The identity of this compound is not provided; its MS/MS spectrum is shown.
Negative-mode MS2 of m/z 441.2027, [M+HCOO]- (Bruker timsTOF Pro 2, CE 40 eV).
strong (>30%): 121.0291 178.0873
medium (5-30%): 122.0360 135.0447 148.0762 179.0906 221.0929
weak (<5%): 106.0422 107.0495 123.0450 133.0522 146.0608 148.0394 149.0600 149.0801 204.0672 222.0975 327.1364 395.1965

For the [M+HCOO]- case the neutral comes to 441.2027 - 44.9982 = 396.2045 Da.
Mass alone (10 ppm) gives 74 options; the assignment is C23H28N2O4, error -1.0 ppm, RDBE 11.
Taking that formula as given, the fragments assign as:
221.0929 C11H13N2O3-, loss of C13H16O3
204.0672 C11H10NO3-, loss of C13H19NO3
178.0873 C10H12NO2-, loss of C14H17NO4
148.0762 C9H10NO-, loss of C15H19NO5
135.0447 C8H7O2-, loss of C16H22N2O4
121.0291 C7H5O2-, loss of C17H24N2O4
Substructure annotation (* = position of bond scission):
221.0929 *NC(=O)N1CCOC(c2cccc(O)c2)C1
204.0672 *C(=O)N1CCOC(c2cccc(O)c2)C1
178.0873 *N1CCOC(c2cccc(O)c2)C1
121.0291 *OC(*)c1cccc(O)c1
Annotated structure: N-{[2-(cyclopentyloxy)phenyl]methyl}-2-(3-hydroxyphenyl)morpholine-4-carboxamide (C23H28N2O4), C1CCC(Oc2ccccc2CNC(=O)N2CCOC(c3cccc(O)c3)C2)C1
